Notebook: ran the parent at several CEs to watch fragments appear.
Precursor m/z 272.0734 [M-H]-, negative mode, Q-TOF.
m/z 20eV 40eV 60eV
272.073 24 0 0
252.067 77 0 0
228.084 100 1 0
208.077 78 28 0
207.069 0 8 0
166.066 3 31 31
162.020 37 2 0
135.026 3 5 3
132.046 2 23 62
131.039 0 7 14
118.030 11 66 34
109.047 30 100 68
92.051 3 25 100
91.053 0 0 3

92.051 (C6H6N-) becomes the base peak at high energy, while 228.084 (C14H11FNO-) holds that role at low energy.
FRAGMENTS: 252.067 C15H10NO3-, 228.084 C14H11FNO-, 208.077 C14H10NO-, 162.020 C8H4NO3-, 132.046 C8H6NO-, 118.030 C7H4NO-, 109.047 C7H6F-, 92.051 C6H6N-
FORMULA: C15H12FNO3
SMILES: c1(CC(=O)Nc2ccc(C(=O)O)cc2)ccccc1F
